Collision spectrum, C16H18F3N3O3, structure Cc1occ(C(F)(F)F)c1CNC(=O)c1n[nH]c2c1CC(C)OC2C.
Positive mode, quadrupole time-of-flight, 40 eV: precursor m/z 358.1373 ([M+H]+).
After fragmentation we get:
[
x: 95.029 relInt: 3
x: 115.036 relInt: 3 assignment: C6H5F2+
x: 135.056 relInt: 10
x: 141.035 relInt: 2
x: 143.031 relInt: 3
x: 163.037 relInt: 100 assignment: C7H6F3O+
x: 179.082 relInt: 56
]
